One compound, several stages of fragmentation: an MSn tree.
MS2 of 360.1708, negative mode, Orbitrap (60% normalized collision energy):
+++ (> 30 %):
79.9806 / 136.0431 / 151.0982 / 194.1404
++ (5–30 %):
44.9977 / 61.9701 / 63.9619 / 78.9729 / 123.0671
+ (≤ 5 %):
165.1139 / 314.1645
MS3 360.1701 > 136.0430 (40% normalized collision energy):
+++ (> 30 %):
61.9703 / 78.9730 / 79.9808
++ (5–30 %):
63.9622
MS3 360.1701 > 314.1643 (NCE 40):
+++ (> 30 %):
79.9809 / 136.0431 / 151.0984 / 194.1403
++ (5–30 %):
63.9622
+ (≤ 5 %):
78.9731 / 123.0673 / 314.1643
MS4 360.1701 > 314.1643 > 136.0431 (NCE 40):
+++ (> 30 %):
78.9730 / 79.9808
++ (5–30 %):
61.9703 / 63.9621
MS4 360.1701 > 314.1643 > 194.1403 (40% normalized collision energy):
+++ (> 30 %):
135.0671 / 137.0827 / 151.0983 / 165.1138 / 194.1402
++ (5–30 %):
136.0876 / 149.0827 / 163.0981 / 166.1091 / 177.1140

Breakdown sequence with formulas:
C14H26N5O4S- -(C10H16N4O2)-> C4H10NO2S-
C14H26N5O4S- -(CH2O2)-> C13H24N5O2S- -(C9H14N4)-> C4H10NO2S-
C14H26N5O4S- -(CH2O2)-> C13H24N5O2S- -(C4H8O2S)-> C9H16N5-
1. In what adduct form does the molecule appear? [M+HCOO]-
2. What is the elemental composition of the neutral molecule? C13H25N5O2S
3. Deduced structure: CCCCS(=O)(=O)NCCNc1cc(NCC)nc(C)n1
